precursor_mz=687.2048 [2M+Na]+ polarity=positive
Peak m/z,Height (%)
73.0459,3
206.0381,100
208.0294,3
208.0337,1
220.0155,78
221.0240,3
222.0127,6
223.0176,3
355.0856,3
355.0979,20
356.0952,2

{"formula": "C18H20O4S", "fragments": "355.0979 C18H20NaO4S+; 222.0127 C14H6OS+; 221.0240 C9H10NaO3S+; 206.0381 C9H11NaO2S+", "groups": "benzene ring", "smiles": "CCOc1ccccc1CS(=O)Cc1cccc2c1OCCO2", "instrument": "Bruker timsTOF Pro 2", "collision_energy": "60 eV", "ccs": "247.0"}
